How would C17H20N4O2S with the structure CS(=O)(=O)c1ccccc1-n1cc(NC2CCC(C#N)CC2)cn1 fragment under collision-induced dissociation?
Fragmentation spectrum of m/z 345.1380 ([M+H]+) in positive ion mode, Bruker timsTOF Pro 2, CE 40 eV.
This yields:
m/z:81.070 | i:25; m/z:131.061 | i:21; m/z:132.069 | i:94; m/z:158.072 | i:31; m/z:159.080 | i:100; m/z:182.027 | i:23; m/z:184.043 | i:29; m/z:211.053 | i:13; m/z:237.056 | i:10; m/z:238.065 | i:60
